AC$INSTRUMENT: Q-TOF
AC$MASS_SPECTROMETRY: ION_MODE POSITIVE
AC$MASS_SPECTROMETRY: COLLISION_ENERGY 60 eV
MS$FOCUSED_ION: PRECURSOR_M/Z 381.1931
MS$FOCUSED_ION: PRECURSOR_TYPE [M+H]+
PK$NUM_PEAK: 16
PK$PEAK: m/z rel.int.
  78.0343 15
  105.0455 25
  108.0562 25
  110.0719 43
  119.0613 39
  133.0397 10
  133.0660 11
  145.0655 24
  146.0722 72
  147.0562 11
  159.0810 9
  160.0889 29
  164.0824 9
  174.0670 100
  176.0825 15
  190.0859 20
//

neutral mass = 380.1848
precursor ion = C21H25N4O3+
formula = C21H24N4O3
rdbe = 12
smiles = COc1ccc(C2CCCN2C(=O)c2cnc3cc(C)nn3c2C)cc1OC
